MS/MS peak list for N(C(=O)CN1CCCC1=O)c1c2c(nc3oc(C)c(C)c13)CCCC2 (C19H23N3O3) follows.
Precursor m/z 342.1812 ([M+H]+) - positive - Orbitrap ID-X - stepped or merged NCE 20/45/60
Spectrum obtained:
mz[69.0332] = 3
mz[70.0648] = 14
mz[98.0597] = 47
mz[126.0548] = 4
mz[217.1337] = 100
mz[218.1179] = 7
mz[229.1340] = 2
mz[342.1816] = 68
